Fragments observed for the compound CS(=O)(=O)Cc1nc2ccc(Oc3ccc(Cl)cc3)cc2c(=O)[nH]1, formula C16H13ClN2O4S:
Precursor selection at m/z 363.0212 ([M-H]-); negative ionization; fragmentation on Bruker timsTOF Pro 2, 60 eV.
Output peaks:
>30%: 174.044, 173.036
5-30%: 146.049, 285.043
<5%: 284.036, 172.028, 145.041, 228.022, 283.027, 118.029
Ion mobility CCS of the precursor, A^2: 188.1
